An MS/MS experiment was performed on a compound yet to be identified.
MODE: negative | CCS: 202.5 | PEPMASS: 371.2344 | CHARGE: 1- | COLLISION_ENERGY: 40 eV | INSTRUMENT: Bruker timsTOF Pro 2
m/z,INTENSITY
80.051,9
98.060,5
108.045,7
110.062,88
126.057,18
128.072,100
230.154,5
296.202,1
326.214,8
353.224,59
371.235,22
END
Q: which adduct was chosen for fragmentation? [M-H]-. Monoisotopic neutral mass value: 372.2413. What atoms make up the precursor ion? C22H31N2O3-. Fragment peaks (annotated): 353.224 C22H29N2O2-; 128.072 C6H10NO2-; 110.062 C6H8NO-. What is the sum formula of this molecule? C22H32N2O3. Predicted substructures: amide, benzene ring. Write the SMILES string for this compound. CC1(C)CCC(C)(C)c2cc(C(=O)NCC3(C(N)=O)CCOCC3)ccc21. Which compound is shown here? 4-{[(5,5,8,8-tetramethyl-5,6,7,8-tetrahydronaphthalen-2-yl)formamido]methyl}oxane-4-carboxamide.
